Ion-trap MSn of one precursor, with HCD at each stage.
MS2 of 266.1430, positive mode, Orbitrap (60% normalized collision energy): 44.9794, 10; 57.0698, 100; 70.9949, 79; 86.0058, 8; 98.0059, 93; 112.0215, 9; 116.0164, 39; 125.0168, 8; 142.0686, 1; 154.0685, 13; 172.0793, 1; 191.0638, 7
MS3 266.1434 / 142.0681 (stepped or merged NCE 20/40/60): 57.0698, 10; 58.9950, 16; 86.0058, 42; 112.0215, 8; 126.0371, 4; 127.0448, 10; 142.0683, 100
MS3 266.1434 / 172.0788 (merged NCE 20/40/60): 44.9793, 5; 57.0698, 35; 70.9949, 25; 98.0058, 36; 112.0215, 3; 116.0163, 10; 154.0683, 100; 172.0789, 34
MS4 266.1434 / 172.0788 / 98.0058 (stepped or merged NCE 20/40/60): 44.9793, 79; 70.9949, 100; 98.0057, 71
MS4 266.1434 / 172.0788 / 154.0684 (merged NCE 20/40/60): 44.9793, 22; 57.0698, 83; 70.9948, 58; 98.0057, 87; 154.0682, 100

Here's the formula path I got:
C12H20N5S+, minus C5H8N4 gives C7H12NS+
{"adduct": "[M+H]+", "formula": "C12H19N5S", "smiles": "CC(N)c1cn(Cc2csc(C(C)(C)C)n2)nn1", "name": "1-{1-[(2-tert-butyl-1,3-thiazol-4-yl)methyl]-1H-1,2,3-triazol-4-yl}ethan-1-amine"}
